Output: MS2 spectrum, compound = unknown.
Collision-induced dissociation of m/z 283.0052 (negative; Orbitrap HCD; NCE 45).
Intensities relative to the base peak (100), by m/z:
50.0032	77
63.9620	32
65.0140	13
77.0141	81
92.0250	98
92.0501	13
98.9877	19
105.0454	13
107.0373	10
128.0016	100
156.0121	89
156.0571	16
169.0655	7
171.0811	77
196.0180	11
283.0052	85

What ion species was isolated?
[M-H]-
Chemical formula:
C10H9ClN4O2S
Annotation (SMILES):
Nc1ccc(S(=O)(=O)Nc2ccc(Cl)nn2)cc1
Proper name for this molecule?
Sulfachloropyridazine
